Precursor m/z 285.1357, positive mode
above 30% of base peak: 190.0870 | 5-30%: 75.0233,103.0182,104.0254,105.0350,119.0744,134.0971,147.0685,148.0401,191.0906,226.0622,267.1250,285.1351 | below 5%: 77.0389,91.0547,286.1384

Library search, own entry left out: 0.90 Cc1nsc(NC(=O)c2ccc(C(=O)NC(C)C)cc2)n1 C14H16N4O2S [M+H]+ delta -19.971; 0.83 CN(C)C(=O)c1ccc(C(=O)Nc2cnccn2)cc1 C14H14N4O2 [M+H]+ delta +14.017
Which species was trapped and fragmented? [M+H]+
Monoisotopic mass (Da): 284.1273
MolecularFormula: C15H16N4O2
Annotated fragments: 226.0622 C12H8N3O2+, 190.0870 C11H12NO2+, 103.0182 C7H3O+
Any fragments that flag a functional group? 105.0350 = benzoyl; 77.0389 = phenyl
Enter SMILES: CC(C)NC(=O)c1ccc(C(=O)Nc2cnccn2)cc1
Instrument: Bruker timsTOF Pro 2
Energy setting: stepped 20/40/60 eV
Collision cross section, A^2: 177.2
